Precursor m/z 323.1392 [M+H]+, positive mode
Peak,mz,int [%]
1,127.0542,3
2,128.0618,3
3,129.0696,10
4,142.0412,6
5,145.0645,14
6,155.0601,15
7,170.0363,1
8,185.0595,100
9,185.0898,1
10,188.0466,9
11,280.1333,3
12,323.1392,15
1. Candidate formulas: C19H18N2O3 (+0.6 ppm), C11H19F5N2O3 (+1.1 ppm), C16H22ClF3O (+2.5 ppm), C8H21ClF2N6O3 (-3.9 ppm), C14H27ClN2S2 (+4.7 ppm); 24 CHNOPSFCl formulas within 5 ppm
2. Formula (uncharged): C19H18N2O3
3. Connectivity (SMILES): o1nc2c(c1NC(=O)c1cc3ccccc3cc1OC)CCCC2
4. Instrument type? Orbitrap ID-X
5. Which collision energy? merged NCE 20/30/60
